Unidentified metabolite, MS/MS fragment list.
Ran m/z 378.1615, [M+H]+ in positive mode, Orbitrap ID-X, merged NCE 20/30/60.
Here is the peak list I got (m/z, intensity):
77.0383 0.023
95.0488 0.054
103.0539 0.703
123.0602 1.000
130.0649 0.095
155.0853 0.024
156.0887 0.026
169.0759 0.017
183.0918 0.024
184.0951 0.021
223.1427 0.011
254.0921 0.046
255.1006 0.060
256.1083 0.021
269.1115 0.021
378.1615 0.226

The [M+H]+ assignment implies a neutral mass of 378.1615 - 1.0073 = 377.1542 Da.
Accurate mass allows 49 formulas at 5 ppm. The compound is C22H20FN3O2 (+0.7 ppm, 14 rings plus double bonds).
Fragment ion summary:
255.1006 C14H13N3O2+, loss of C8H8F
254.0921 C14H12N3O2+, loss of C8H9F
130.0649 C9H8N+, loss of C13H13FN2O2; indolylmethyl (quinolinium)
123.0602 C8H8F+, loss of C14H13N3O2
103.0539 C8H7+, loss of C14H14FN3O2
Proposed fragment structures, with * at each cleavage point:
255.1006 *NC1=C(c2c(C)[nH]c3ccccc23)C(=O)N(C)C1=O
254.0921 *NC1=C(c2c(C)[nH]c3ccccc23)C(=O)N(C)C1=O
130.0649 *c1c(C)[nH]c2ccccc12
123.0602 *CCc1ccc(F)cc1
Output: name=IM-12; formula=C22H20FN3O2; smiles=c1(CCNC2=C(c3c(C)[nH]c4ccccc34)C(=O)N(C)C2=O)ccc(F)cc1
